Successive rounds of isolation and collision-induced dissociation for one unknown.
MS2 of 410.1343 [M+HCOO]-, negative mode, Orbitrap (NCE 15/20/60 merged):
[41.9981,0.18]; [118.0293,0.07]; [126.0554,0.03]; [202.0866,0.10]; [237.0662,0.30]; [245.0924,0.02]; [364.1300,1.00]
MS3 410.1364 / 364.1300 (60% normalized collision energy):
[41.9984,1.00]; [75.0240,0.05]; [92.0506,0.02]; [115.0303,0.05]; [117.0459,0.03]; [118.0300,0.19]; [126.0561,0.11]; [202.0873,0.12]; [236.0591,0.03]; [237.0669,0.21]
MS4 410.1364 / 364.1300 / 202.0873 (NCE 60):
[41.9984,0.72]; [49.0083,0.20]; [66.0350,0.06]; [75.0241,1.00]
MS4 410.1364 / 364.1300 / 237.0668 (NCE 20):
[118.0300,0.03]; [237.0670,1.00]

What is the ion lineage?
C21H20N3O6-, minus CH2O2 gives C20H18N3O4-, minus C6H9NO2 gives C14H9N2O2-
- Which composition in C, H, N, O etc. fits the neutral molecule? C20H19N3O4
- Connectivity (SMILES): O=C(NC(CO)C1CC1)c1ccc2c(=O)n(-c3ccccc3)c(=O)[nH]c2c1
